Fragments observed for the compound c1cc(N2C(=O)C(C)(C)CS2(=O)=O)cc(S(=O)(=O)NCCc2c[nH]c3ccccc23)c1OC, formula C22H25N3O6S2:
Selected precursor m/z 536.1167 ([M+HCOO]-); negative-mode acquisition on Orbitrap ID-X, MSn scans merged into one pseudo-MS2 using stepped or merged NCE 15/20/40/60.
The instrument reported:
SHORT, ≤ 5 % | 77.9650 [NO2S-],162.0217,194.9858,255.0792,442.1418
MEDIUM, 5–30 % | 63.9617,148.0269,181.9903,283.0741,370.0844,490.1091 [C22H24N3O6S2-]
TALL, > 30 % | 227.0116
